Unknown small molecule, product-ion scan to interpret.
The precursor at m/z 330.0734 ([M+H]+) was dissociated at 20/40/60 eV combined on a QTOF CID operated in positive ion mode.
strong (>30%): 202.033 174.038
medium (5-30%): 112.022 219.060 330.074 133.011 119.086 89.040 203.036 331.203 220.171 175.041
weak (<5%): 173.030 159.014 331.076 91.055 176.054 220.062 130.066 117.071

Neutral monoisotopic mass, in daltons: 329.0657. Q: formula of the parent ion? C16H16N3OS2+. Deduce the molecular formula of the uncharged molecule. C16H15N3OS2. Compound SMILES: Cc1nc(-c2cccc(C(=O)NC(C)c3nccs3)c2)cs1.
